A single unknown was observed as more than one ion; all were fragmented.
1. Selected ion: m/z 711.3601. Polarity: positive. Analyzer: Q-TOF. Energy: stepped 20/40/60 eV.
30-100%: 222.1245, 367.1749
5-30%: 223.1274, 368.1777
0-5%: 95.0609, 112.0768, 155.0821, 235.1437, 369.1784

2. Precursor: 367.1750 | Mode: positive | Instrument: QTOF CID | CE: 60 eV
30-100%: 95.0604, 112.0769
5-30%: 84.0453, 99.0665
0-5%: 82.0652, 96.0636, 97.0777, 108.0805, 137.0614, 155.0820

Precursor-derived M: 344.1854 from 711.3601 as [2M+Na]+, 344.1858 from 367.1750 as [M+Na]+.
FORMULA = C18H24N4O3
FRAGMENTS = from the [2M+Na]+ precursor, 367.1749 C18H24N4NaO3+, 222.1245 C11H16N3O2+, 112.0768 C6H10NO+, 95.0609 C5H7N2+
SMILES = CC1OCCN(Cc2noc3c2CCCC3)C1c1nc(C2CC2)no1
